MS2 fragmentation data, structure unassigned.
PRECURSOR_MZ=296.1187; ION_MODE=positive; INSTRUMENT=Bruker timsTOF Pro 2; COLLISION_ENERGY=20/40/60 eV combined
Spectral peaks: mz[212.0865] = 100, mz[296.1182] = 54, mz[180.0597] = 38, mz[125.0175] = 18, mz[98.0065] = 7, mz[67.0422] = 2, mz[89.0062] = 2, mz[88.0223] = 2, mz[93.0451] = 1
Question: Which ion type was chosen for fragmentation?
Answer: [M+H]+
Question: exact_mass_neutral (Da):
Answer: 295.1103
Question: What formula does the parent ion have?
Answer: C12H18N5O2S+
Question: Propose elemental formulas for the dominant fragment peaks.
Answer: 212.0865 C9H14N3OS+; 180.0597 C8H10N3S+; 125.0175 C5H5N2S+
Question: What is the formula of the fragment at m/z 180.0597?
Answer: C8H10N3S+
Question: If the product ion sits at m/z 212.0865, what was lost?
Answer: C3H4N2O
Question: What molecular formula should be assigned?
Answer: C12H17N5O2S
Question: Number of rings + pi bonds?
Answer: 7
Question: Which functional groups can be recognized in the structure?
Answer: methoxy, aniline nitrogen, pyrrolidine
Question: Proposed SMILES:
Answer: CCc1nsc(N2CC(OC)CC2c2nnc(C)o2)n1
